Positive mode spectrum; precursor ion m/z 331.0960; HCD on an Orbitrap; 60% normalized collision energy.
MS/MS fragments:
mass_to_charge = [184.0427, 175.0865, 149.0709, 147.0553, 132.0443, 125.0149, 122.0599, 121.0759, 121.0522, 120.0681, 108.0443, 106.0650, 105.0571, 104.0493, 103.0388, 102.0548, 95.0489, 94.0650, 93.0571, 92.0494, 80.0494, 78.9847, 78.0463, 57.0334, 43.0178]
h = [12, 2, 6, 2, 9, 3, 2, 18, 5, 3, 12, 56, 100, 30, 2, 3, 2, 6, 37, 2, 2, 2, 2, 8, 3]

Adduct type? [M+H]+
Neutral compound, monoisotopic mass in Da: 330.0886
Identify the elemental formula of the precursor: C13H19N2O6S+
Formula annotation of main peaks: 184.0427 C8H10NO2S+; 132.0443 C8H6NO+; 121.0759 C7H9N2+; 108.0443 C6H6NO+; 106.0650 C7H8N+; 105.0571 C7H7N+; 104.0493 C7H6N+; 93.0571 C6H7N+
What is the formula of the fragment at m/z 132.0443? C8H6NO+
Which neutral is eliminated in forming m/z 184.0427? C5H9NO4
Determine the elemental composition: C13H18N2O6S
Compute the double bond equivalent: 6
Detected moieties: carboxylic acid; amide; methoxy; aniline nitrogen; sulfonamide; benzene ring
Give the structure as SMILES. COC(C)(C(=O)O)C(=O)NCc1ccccc1NS(C)(=O)=O
